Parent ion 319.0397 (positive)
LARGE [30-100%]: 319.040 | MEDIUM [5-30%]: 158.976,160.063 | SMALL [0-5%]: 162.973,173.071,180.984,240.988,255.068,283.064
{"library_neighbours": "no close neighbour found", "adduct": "[M+H]+", "formula": "C16H12Cl2N2O", "smiles": "Cc1nc2ccccc2n(Cc2c(Cl)cccc2Cl)c1=O", "name": "1-(2,6-dichlorobenzyl)-3-methyl-2(1H)-quinoxalinone", "instrument": "Orbitrap ID-X", "collision_energy": "NCE 20%"}
